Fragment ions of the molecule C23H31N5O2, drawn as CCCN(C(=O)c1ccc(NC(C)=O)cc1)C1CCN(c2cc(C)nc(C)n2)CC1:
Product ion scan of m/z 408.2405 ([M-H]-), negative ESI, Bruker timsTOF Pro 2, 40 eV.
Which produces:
mass/charge  intensity    Ion
133.054      0.067
176.096      0.076
177.104      0.101        C10H13N2O-
189.067      0.140        C10H9N2O2-
219.114      0.186        C12H15N2O2-
350.163      0.082        C19H20N5O2-
366.230      0.407        C21H28N5O-
408.242      1.000        C23H30N5O2-
Collision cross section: 220.1
